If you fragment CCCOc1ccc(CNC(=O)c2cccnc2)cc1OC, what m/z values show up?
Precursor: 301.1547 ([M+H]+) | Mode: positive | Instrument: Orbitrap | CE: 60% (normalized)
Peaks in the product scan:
80.0491, 4.7; 94.0410, 2.3; 106.0284, 3.7; 108.0440, 7.7; 122.0359, 11.4; 123.0550, 10.7; 135.0551, 2.6; 137.0595, 100.0; 152.0705, 5.0
